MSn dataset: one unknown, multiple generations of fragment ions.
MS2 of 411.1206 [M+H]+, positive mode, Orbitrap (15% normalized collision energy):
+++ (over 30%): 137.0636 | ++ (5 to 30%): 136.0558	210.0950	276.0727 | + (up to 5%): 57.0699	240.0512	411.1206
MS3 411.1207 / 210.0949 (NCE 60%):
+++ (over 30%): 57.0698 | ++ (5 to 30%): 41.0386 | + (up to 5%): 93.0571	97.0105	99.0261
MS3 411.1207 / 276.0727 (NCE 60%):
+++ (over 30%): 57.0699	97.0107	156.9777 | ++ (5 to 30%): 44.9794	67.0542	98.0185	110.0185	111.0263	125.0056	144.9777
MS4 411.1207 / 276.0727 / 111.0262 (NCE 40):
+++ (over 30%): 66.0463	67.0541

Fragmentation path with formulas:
C19H24FN2O3S2+, minus C8H8FNO2S gives C11H16NOS+
C19H24FN2O3S2+, minus C8H6FN gives C11H18NO3S2+, minus C5H11NO3S gives C6H7S+
Question: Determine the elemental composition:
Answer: C19H23FN2O3S2
Question: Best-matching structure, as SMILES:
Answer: CC(C)(C)C(=O)NCCc1ccc(S(=O)(=O)N2CCc3cc(F)ccc32)s1
